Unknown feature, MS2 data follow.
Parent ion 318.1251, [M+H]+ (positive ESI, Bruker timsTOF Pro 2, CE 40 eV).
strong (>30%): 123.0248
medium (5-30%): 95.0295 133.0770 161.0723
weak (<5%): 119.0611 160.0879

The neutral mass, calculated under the [M+H]+ assumption, is 318.1251 - 1.0073 = 317.1178 Da.
Formula: C16H16FN3O3, +0.8 ppm, RDBE 10 (one of 52 candidates at 10 ppm).
Taking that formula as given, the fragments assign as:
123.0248 C7H4FO+, loss of C9H13N3O2
95.0295 C6H4F+, loss of C10H13N3O3
Substructures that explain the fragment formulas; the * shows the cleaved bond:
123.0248 *C(=O)c1ccccc1F
95.0295 *c1ccccc1F
Pretty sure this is O=C(O)c1cn[nH]c1C1CCCCN1C(=O)c1ccccc1F - formula checks out as C16H16FN3O3.
